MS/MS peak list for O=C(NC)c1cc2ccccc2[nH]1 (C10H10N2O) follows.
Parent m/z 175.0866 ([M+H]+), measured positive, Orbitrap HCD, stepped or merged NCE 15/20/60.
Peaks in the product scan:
175.086 14.1 C10H11N2O+, 144.044 19.1 C9H6NO+, 118.065 100.0 C8H8N+, 117.057 3.4 C8H7N+, 116.049 5.1 C8H6N+
91.054 27.6, 89.038 13.5, 86.003 3.7, 58.028 35.2 C2H4NO+
